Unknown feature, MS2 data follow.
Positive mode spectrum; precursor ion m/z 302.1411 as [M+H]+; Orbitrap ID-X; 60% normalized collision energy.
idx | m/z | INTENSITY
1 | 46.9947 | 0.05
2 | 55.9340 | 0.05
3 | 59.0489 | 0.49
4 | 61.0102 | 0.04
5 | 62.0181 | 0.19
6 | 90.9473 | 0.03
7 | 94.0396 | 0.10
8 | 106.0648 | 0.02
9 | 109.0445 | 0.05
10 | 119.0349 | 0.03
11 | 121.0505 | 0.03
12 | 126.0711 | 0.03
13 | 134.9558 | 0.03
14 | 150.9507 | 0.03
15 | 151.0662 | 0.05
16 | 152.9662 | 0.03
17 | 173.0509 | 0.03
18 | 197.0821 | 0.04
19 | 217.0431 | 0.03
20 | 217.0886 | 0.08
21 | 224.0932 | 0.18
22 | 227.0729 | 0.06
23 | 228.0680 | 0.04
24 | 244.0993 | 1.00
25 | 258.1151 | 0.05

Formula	C15H16FN5O
Smiles	COCCn1cnc2c(Nc3cc(F)ccc3C)ncnc21
